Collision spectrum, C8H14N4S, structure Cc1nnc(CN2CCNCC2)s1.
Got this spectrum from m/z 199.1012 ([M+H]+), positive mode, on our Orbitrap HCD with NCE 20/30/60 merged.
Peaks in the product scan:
m/z Intensity assignment
42.0337 2 C2H4N+
44.0494 4 C2H6N+
56.0492 26 C3H6N+
70.0648 28 C4H8N+
84.0679 4 C4H8N2+
99.0914 100 C5H11N2+
199.1015 6 C8H15N4S+
